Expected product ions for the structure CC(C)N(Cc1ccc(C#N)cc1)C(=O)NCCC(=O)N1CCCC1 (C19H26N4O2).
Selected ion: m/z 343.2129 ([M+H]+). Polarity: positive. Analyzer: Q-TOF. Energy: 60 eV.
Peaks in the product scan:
m=72.082;h=7, m=89.040;h=21, m=98.061;h=26, m=98.098;h=3, m=116.050;h=100, m=126.092;h=19, m=159.056;h=6, m=169.098;h=4
Ion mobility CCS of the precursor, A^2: 190.5
